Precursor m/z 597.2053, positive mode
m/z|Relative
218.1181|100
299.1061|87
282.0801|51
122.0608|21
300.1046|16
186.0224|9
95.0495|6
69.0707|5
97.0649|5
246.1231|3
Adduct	[2M+H]+
Formula	C13H18N2O4S
Fragments	299.1061 C13H19N2O4S+; 282.0801 C13H16NO4S+; 218.1181 C13H16NO2+
Rdbe	6
Smiles	COc1ccc(S(N)(=O)=O)cc1NC(=O)C1CCCC1
Instrument	Bruker timsTOF Pro 2
Collision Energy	20/40/60 eV combined
Ccs	230.4
